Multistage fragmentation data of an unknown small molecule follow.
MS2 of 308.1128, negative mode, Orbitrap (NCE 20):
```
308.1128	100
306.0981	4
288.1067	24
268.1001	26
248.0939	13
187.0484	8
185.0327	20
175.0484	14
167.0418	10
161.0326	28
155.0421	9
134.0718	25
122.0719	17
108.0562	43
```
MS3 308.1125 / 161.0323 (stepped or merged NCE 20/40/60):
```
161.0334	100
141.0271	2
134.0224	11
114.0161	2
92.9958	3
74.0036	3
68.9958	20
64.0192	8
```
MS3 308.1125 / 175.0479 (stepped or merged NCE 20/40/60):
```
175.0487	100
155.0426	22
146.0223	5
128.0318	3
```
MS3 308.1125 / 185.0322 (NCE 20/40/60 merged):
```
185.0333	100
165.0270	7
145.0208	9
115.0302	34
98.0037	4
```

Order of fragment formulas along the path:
C14H13F3N5-, minus C8H9N3 gives C6H4F3N2-
C14H13F3N5-, minus C7H7N3 gives C7H6F3N2-
C14H13F3N5-, minus C6H9N3 gives C8H4F3N2-
1. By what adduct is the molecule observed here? [M-H]-
2. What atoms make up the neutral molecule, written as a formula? C14H14F3N5
3. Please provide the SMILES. Cc1cc(NC2CN(c3cc(C(F)(F)F)ccn3)C2)ncn1
4. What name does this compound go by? 6-methyl-N-{1-[4-(trifluoromethyl)pyridin-2-yl]azetidin-3-yl}pyrimidin-4-amine
